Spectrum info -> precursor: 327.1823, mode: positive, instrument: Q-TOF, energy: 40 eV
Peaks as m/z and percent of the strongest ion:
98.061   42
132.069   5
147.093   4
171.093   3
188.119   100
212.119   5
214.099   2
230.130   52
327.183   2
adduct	[M+H]+
formula	C18H22N4O2
smiles	Cc1cc(C)n(-c2cccc(NC(=O)CC3CCCC(=O)N3)c2)n1
name	N-[3-(3,5-dimethyl-1H-pyrazol-1-yl)phenyl]-2-(6-oxopiperidin-2-yl)acetamide
